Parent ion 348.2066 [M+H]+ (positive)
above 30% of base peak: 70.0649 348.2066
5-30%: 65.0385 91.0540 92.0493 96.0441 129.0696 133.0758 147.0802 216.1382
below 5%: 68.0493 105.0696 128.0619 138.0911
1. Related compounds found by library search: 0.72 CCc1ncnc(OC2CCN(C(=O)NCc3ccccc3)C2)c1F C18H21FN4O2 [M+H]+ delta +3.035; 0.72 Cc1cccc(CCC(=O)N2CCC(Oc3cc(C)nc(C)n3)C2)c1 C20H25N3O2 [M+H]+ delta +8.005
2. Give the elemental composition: C22H25N3O
3. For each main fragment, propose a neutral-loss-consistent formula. 133.0758 C8H9N2+, 91.0540 C7H7+, 70.0649 C4H8N+
4. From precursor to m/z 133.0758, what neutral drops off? C14H17NO
5. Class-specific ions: 91.0540 = benzyl/tropylium; 70.0649 = pyrrolinium (proline/pyrrolidine immonium)
6. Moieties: amide, benzene ring, pyrrolidine, imidazole
7. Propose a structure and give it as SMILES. Cc1nc2ccccc2n1C1CCN(C(=O)CCCc2ccccc2)C1
8. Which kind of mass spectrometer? Orbitrap ID-X, MSn scans merged into one pseudo-MS2
9. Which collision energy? merged NCE 20/40/45/60
